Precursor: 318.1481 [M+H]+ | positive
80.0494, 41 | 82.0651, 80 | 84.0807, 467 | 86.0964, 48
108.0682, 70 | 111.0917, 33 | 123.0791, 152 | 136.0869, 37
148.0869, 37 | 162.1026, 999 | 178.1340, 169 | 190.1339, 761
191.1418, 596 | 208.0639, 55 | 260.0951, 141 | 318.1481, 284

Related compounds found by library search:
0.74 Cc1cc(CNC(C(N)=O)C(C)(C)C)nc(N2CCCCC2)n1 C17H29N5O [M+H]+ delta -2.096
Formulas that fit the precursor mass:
C16H20ClN5 (+0.3 ppm), C21H19NO2 (-2.4 ppm), C14H19N7S (-4.5 ppm); 19 CHNOPSFCl formulas within 5 ppm
Which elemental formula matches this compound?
C16H20ClN5
Major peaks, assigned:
191.1418 C11H17N3+; 190.1339 C11H16N3+; 162.1026 C9H12N3+
Marker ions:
84.0807 = tetrahydropyridinium (piperidine type)
Tentative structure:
C1CCCCN1c1nc(C)cc(CNc2ccc(Cl)cn2)n1
Which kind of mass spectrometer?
Orbitrap ID-X
Collision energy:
45% (normalized)
